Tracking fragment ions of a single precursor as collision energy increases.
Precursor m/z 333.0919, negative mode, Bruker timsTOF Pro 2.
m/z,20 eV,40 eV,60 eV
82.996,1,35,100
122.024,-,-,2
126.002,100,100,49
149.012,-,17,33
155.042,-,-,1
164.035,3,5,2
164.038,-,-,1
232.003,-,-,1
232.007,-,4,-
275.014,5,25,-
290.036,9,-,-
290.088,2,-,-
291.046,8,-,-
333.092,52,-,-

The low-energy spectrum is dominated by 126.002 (C5H4NOS-), the high-energy spectrum by 82.996 (C4H3S-).
1. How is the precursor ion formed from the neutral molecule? [M-H]-
2. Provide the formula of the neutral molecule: C16H18N2O4S
3. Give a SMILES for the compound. COc1ccc(OC(C)C)c(NC(=O)c2cc(C(N)=O)cs2)c1
4. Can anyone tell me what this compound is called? N2-[5-methoxy-2-(propan-2-yloxy)phenyl]thiophene-2,4-dicarboxamide
